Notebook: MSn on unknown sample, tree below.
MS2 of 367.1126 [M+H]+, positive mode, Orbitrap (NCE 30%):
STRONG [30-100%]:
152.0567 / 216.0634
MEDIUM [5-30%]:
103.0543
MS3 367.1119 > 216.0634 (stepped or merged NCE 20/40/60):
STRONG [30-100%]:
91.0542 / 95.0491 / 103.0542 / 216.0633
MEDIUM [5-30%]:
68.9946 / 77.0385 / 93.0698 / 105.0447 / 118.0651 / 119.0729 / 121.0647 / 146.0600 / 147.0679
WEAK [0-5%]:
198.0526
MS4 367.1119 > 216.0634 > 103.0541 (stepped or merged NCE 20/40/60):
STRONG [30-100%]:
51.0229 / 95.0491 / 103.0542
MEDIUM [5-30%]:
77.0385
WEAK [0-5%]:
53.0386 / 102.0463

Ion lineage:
C15H14F3N6O2+ -(C5H5N5O)-> C10H9F3NO+ -(C2H2F3NO)-> C8H7+
- Provide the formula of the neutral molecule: C15H13F3N6O2
- Enter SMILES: Nc1nc(OCc2ccc(CNC(=O)C(F)(F)F)cc2)c2[nH]cnc2n1
